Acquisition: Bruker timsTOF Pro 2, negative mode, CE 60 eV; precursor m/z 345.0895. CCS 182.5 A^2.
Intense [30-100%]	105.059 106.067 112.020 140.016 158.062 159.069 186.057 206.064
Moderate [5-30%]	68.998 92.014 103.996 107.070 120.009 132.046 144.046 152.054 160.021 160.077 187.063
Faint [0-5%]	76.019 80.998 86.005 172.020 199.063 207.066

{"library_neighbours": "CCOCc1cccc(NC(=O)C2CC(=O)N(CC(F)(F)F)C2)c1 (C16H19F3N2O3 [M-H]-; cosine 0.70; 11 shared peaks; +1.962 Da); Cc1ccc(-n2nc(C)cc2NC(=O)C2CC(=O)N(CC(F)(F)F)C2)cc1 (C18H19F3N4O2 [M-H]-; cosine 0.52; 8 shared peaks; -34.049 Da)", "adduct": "[M-H]-", "candidate_formulas": "C15H17F3N2O2S (+1.4 ppm), C12H18F4N2O3S (-1.9 ppm), C20H14F4O (-3.8 ppm), C17H15F5O2 (-7.1 ppm), C25H14O2 (-7.5 ppm); 101 CHNOPSFCl formulas within 10 ppm", "formula": "C15H17F3N2O2S", "fragments": "159.069 C10H9NO-; 112.020 C5H3FNO-; 106.067 C7H8N-", "groups": "amide, lactam, thioether, benzene ring, trifluoromethyl", "smiles": "CSCc1cccc(NC(=O)C2CC(=O)N(CC(F)(F)F)C2)c1"}
